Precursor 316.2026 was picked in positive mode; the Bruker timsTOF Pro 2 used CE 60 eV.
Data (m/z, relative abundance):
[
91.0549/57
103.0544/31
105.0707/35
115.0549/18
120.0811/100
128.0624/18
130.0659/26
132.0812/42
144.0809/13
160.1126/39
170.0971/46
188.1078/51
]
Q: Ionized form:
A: [M+H]+
Q: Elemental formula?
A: C18H25N3O2
Q: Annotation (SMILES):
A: CC1(C)CCN1C(=O)NC(CN1CCCC1=O)c1ccccc1
